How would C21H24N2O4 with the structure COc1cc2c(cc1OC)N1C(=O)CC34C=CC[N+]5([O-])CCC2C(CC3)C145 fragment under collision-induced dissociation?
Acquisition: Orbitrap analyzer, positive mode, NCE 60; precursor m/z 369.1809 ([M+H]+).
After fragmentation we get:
strong (>30%): 295.1447 [C18H19N2O2+] 337.1548 [C20H21N2O3+] 351.1703 [C21H23N2O3+] 352.1783 [C21H24N2O3+]
medium (5-30%): 158.0958 [C11H12N+] 190.0860 [C11H12NO2+] 242.1173 [C15H16NO2+] 309.1598 [C19H21N2O2+]
